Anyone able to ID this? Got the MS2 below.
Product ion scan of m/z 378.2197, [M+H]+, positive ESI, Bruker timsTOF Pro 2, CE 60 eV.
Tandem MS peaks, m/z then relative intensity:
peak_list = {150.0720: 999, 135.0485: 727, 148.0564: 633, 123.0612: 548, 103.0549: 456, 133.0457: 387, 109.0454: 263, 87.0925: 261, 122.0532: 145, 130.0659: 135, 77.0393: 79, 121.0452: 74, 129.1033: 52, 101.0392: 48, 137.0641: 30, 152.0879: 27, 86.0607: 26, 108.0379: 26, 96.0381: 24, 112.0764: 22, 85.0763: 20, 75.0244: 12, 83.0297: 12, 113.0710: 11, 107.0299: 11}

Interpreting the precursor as [M+H]+ gives M = 378.2197 - 1.0073, i.e. 377.2124 Da.
10 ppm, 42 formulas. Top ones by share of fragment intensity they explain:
C20H28FN3O3 +2.5 ppm, 100%
C18H25F2N7 -4.0 ppm, 97%
C25H28FNO -8.1 ppm, 93%
The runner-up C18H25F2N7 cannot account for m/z 129.1033, which C20H28FN3O3 explains as C6H13N2O+.
On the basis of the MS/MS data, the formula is C20H28FN3O3 (+2.5 ppm; 8 rings and double bonds).
Which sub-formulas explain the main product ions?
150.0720 C9H9FN+, loss of C11H20N2O3
148.0564 C9H7FN+, loss of C11H22N2O3
135.0485 C8H6FN+, loss of C12H23N2O3
133.0457 C9H6F+, loss of C11H23N3O3
123.0612 C8H8F+, loss of C12H21N3O3
122.0532 C8H7F+, loss of C12H22N3O3
121.0452 C8H6F+, loss of C12H23N3O3
109.0454 C7H6F+, loss of C13H23N3O3; fluorobenzyl
87.0925 C4H11N2+, loss of C16H18FNO3
On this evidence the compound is 1-(4-acetylpiperazin-1-yl)-2-[2-(3-fluorophenyl)-5,5-dimethylmorpholin-4-yl]ethan-1-one (C20H28FN3O3), SMILES N1(CC(=O)N2CCN(C(C)=O)CC2)CC(c2cccc(F)c2)OCC1(C)C.
A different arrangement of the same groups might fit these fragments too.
